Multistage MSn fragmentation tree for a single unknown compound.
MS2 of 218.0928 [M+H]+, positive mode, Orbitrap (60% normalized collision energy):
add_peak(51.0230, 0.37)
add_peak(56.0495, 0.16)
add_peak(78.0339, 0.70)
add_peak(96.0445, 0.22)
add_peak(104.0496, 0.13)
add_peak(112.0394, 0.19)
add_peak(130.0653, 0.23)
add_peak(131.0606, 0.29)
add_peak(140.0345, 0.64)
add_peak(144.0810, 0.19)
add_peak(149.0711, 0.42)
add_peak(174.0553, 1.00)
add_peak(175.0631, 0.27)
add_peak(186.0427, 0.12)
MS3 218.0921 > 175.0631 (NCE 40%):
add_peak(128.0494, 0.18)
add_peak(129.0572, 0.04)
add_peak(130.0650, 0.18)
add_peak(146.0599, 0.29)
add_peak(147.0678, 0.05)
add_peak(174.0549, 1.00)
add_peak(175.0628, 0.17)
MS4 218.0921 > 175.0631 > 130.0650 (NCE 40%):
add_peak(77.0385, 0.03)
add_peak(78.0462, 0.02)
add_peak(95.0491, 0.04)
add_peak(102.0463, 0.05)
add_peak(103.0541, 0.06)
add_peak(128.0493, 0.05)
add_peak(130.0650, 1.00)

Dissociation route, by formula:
C11H12N3O2+ -(CH3N2)-> C10H9NO2+ -(CHO2)-> C9H8N+
FORMULA: C11H11N3O2
SMILES: Cc1cc(C)n(-c2ccc(C(=O)O)cn2)n1
